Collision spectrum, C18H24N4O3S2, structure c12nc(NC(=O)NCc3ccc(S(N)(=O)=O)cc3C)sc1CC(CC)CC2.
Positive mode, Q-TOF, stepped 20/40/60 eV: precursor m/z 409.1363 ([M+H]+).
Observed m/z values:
strong (>30%): 183.096 [C9H15N2S+] 409.138 [C18H25N4O3S2+]
medium (5-30%): 120.082 [C8H10N+] 127.033 [C5H7N2S+] 209.075 [C10H13N2OS+]
weak (<5%): 107.086 [C8H11+] 113.018 [C4H5N2S+] 121.065 153.012 [C6H5N2OS+] 184.043 [C8H10NO2S+]
Collision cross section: 197.4
